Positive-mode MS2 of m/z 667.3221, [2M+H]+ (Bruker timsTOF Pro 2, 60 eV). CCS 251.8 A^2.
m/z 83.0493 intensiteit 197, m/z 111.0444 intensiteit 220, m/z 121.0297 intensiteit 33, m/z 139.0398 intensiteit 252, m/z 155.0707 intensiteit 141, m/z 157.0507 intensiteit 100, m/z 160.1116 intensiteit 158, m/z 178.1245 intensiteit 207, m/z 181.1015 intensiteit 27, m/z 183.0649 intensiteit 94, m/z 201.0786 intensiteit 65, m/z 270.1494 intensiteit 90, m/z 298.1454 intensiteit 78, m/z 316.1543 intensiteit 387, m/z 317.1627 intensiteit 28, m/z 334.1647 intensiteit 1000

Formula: C18H23NO5
Groups: amide, alcohol, benzene ring, morpholine
Smiles: CC1(c2ccccc2)CN(C(=O)C2=CC(O)C(O)C(O)C2)CCO1
